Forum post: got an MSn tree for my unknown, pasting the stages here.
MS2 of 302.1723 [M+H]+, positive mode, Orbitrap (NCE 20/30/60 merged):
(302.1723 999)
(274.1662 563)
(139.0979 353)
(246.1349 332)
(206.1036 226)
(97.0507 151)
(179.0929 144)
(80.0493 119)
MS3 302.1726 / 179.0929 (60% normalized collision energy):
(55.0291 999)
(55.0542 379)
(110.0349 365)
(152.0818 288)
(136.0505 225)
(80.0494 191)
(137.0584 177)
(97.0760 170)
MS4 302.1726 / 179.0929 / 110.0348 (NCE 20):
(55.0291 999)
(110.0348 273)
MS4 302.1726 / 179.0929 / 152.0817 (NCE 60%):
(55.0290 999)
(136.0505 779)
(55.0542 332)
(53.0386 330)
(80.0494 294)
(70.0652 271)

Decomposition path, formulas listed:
C14H20N7O+, minus C6H9N3 gives C8H11N4O+, minus C4H7N gives C4H4N3O+
C14H20N7O+, minus C6H9N3 gives C8H11N4O+, minus CHN gives C7H10N3O+
Write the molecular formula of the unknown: C14H19N7O
2D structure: CC1CN(C(=O)c2cn(CC3CCC3)nn2)c2ncnn2C1
